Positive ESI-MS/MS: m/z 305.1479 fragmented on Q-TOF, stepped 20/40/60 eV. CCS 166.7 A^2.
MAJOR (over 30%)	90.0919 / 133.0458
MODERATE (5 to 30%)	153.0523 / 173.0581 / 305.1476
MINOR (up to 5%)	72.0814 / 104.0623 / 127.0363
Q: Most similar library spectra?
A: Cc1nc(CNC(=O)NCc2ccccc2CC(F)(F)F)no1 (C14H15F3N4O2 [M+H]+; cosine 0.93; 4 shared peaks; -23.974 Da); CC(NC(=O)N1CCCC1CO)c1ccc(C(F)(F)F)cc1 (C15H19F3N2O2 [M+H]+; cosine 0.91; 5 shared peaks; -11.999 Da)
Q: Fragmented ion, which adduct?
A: [M+H]+
Q: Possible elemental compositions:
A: C11H20F4N2O3 (-1.3 ppm), C14H19F3N2O2 (+2.5 ppm), C11H21ClN6O2 (-2.7 ppm), C9H20ClF3N6 (+5.3 ppm), C16H20N2O4 (-5.5 ppm); 30 CHNOPSFCl formulas within 10 ppm
Q: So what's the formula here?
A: C14H19F3N2O2
Q: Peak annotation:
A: 173.0581 C9H8F3+; 90.0919 C4H12NO+
Q: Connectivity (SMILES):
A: C(F)(F)(F)c1ccc(C(C)NC(=O)NC(CC)CO)cc1
Q: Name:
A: 3-(1-hydroxybutan-2-yl)-1-[(1R)-1-[4-(trifluoromethyl)phenyl]ethyl]urea
